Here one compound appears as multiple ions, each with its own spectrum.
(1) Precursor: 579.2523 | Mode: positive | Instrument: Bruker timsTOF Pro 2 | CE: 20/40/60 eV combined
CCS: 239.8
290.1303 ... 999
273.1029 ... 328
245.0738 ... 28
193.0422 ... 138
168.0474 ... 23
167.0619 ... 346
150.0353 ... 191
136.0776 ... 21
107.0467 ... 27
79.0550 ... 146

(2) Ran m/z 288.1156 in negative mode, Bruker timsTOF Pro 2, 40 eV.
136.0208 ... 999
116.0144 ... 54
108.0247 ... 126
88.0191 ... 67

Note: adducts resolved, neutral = 289.1225 from 579.2523 as [2M+H]+, 289.1229 from 288.1156 as [M-H]-.
{"formula": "C15H16FN3O2", "fragments": "from the [2M+H]+ precursor, 290.1303 C15H17FN3O2+, 273.1029 C15H14FN2O2+, 167.0619 C8H8FN2O+, 150.0353 C8H5FNO+", "name": "rac-(1R,2R,4S,5S)-4-amino-N-[(5-fluoro-1,2-benzoxazol-3-yl)methyl]bicyclo[3.1.0]hexane-2-carboxamide", "smiles": "NC1CC(C(=O)NCc2noc3ccc(F)cc23)C2CC12"}
